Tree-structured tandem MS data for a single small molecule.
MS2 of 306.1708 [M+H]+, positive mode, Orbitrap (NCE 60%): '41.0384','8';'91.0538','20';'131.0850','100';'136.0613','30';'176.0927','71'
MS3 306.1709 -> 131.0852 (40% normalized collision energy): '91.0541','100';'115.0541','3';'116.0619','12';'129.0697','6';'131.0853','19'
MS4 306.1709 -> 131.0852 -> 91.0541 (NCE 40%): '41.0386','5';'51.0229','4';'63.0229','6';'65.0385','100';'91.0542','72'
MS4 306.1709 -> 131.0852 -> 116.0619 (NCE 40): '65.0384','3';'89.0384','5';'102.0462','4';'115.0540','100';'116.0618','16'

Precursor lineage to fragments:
C18H20N5+ -(C8H9N5)-> C10H11+ -(C3H4)-> C7H7+
C18H20N5+ -(C8H9N5)-> C10H11+ -(CH3)-> C9H8+
{"formula": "C18H19N5", "smiles": "c1ccc2c(c1)CCCC2Nc1ncnc2c1ncn2C1CC1"}
